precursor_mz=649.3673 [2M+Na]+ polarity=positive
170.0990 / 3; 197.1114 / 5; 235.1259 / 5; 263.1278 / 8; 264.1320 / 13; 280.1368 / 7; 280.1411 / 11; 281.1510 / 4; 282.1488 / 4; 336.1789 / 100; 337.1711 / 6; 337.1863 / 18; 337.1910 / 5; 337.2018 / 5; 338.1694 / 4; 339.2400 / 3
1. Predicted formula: C17H23N5O
2. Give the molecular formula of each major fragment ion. 336.1789 C17H23N5NaO+, 263.1278 C14H16N4Na+
3. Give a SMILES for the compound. CNC(=O)CC(C)NCc1nnn(-c2ccccc2)c1C1CC1
4. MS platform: Bruker timsTOF Pro 2
5. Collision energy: 60 eV
6. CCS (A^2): 250.3
